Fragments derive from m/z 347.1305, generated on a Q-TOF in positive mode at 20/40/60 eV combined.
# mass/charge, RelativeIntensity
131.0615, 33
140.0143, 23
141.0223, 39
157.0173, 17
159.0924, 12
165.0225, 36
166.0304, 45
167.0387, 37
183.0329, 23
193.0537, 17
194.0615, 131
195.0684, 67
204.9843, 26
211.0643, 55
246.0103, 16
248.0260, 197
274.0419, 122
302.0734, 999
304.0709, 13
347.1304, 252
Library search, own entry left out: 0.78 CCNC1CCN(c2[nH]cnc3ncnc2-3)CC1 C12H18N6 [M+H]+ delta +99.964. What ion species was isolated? [M+H]+. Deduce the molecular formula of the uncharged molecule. C14H23ClN4O2S. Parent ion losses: C2H7N (dimethylamine or ethylamine) to 302.0734. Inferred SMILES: CCNc1ncc(S(=O)(=O)N2CCCC(N(C)C)C2)cc1Cl.
